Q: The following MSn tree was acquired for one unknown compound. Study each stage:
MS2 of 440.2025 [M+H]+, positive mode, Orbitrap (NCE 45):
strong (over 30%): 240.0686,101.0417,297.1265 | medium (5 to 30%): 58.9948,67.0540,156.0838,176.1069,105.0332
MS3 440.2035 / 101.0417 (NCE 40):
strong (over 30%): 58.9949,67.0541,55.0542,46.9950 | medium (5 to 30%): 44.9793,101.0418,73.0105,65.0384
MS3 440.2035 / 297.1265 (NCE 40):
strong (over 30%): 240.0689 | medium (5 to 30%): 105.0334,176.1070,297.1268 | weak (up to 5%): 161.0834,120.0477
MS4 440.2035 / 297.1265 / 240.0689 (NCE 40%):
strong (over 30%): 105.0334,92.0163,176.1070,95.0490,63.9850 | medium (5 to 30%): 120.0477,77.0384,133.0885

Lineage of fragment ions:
C21H34N3O3S2+, minus C16H25N3O3S gives C5H9S+
C21H34N3O3S2+, minus C7H13NS gives C14H21N2O3S+, minus C3H7N gives C11H14NO3S+
Q: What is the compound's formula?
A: C21H33N3O3S2
Q: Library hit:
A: N,N-diethyl-4-[4-(thian-4-yl)-1,4-diazepane-1-carbonyl]benzene-1-sulfonamide
Q: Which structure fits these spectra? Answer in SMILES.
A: CCN(CC)S(=O)(=O)c1ccc(C(=O)N2CCCN(C3CCSCC3)CC2)cc1
